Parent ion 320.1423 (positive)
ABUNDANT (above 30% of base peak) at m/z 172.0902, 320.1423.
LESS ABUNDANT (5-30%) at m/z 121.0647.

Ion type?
[M+H]+
Formula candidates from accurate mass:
C16H21N3O2S (-1.3 ppm), C11H22ClN7S (+1.4 ppm), C14H15F2N7 (-2.1 ppm), C11H24F2NO5P (-3.1 ppm); 23 CHNOPSFCl formulas within 5 ppm
Based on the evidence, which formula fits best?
C16H21N3O2S
Tentative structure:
COc1ccccc1CC(=O)Nc1nnc(CC(C)(C)C)s1
Instrument:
Orbitrap ID-X
Collision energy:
NCE 20
